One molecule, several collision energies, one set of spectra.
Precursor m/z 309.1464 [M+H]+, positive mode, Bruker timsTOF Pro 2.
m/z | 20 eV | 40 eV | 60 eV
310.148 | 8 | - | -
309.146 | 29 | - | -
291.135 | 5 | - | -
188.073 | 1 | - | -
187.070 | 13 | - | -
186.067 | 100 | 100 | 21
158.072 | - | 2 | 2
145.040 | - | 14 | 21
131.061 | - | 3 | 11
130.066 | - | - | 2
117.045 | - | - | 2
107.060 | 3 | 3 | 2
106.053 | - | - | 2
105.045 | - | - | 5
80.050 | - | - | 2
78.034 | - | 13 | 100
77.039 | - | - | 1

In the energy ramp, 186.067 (C10H8N3O+) starts as the base peak and 78.034 (C5H4N+) ends as it.
Chemical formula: C16H16N6O
Assigned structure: Cc1c(C(=O)NC2(c3ncc[nH]3)CC2)cnn1-c1ccccn1
